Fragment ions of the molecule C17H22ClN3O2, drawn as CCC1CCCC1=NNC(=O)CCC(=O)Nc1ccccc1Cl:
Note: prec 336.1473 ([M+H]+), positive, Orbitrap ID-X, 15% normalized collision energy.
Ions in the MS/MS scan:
m_z = [100.0391,110.0962,127.1228,209.1283,210.0316,336.1466]
i = [7,14,11,100,4,10]
label = ["C4H6NO2+","C7H12N+","C7H15N2+","C11H17N2O2+","C10H9ClNO2+","C17H23ClN3O2+"]
